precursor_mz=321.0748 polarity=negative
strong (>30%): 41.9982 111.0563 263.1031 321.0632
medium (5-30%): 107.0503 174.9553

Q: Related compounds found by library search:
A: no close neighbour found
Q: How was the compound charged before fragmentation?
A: [M+Cl]-
Q: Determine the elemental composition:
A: C13H18O7
Q: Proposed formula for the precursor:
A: C13H18ClO7-
Q: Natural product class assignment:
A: Shikimates and Phenylpropanoids / Phenylpropanoids (C6-C3)
Q: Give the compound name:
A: Methylarbutin
Q: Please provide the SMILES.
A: COc1ccc(OC2OC(CO)C(O)C(O)C2O)cc1
Q: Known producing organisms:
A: Arctostaphylos uva-ursi
Q: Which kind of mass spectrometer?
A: Orbitrap ID-X, MSn scans merged into one pseudo-MS2
Q: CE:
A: merged NCE 15/20/40/60
